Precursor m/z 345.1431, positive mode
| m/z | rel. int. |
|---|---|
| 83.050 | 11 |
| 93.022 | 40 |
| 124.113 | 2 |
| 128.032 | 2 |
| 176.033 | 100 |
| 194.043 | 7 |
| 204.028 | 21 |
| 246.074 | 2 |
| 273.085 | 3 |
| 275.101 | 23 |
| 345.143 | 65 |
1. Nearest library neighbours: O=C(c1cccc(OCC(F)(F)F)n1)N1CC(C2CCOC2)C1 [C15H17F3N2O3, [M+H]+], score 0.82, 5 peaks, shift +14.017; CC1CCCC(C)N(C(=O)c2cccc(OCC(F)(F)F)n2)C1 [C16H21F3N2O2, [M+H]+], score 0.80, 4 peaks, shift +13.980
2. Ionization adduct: [M+H]+
3. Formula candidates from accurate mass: C14H24F3O4P (-1.8 ppm), C16H19F3N2O3 (+3.0 ppm), C10H20F3N6O2P (+6.0 ppm), C13H20N4O7 (+7.6 ppm), C16H25FN2OS2 (-9.9 ppm); 71 CHNOPSFCl formulas within 10 ppm
4. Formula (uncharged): C16H19F3N2O3
5. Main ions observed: 275.101 C12H14F3N2O2+, 204.028 C8H5F3NO2+, 176.033 C7H5F3NO+
6. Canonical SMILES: O=C(c1cccc(OCC(F)(F)F)n1)N(CC1CCOC1)C1CC1
7. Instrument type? Bruker timsTOF Pro 2
8. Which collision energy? 20/40/60 eV combined
9. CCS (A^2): 170.4
